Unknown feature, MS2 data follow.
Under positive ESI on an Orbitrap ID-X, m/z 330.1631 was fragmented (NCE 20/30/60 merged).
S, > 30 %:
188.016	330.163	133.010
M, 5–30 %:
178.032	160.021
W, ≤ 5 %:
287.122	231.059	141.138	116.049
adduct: [M+H]+
formula: C18H23N3OS
smiles: CC(C)CN1CCN(C(=O)c2ccc(-c3cccs3)nc2)CC1
name: 1-(2-METHYLPROPYL)-4-[6-(THIOPHEN-2-YL)PYRIDINE-3-CARBONYL]PIPERAZINE
